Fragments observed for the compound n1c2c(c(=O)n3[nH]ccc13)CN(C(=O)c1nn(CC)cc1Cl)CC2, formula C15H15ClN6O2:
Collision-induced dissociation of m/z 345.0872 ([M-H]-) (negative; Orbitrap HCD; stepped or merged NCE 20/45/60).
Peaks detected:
Intense [above 30% of base peak]: [160.051 / 345.086]
Moderate [5-30%]: [41.998 / 132.045]
Faint [below 5%]: [131.037 / 132.056 / 172.027 / 187.062 / 215.057]
